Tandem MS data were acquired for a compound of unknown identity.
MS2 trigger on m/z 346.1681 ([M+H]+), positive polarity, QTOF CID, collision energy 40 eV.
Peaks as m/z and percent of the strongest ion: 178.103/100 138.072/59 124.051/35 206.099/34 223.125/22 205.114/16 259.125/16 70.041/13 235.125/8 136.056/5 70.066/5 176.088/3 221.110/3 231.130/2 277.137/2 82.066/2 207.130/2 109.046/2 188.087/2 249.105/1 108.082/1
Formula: C17H20FN5O2
Name: N-[1-(4-fluoro-2-methylphenyl)-2-oxopiperidin-3-yl]-3-(1H-1,2,4-triazol-1-yl)propanamide
Smiles: Cc1cc(F)ccc1N1CCCC(NC(=O)CCn2cncn2)C1=O
